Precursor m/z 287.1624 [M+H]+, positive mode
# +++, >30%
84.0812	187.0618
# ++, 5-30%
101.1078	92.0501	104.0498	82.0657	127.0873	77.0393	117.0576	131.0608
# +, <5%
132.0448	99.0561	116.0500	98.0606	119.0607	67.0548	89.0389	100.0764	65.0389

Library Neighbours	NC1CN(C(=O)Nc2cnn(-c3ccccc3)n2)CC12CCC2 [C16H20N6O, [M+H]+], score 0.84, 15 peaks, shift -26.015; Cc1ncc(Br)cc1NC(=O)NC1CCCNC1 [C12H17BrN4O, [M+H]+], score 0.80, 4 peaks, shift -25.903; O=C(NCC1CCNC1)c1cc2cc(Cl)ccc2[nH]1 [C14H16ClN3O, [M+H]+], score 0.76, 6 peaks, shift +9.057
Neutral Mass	286.1542
Candidate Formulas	C14H18N6O (+3.2 ppm), C18H22O3 (-6.2 ppm), C9H24FN4O3P (-6.6 ppm), C9H18F4N6 (+7.7 ppm); 19 CHNOPSFCl formulas within 10 ppm
Formula	C14H18N6O
Fragments	187.0618 C9H7N4O+, 127.0873 C6H11N2O+, 101.1078 C5H13N2+, 99.0561 C4H7N2O+, 92.0501 C6H6N+, 84.0812 C5H10N+, 82.0657 C5H8N+, 77.0393 C6H5+
Diagnostic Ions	77.0393 = phenyl
Rdbe	9
Smiles	CC1C(N)CCN1C(=O)Nc1cnn(-c2ccccc2)n1
Instrument	Bruker timsTOF Pro 2
Collision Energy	40 eV
Ccs	171.5
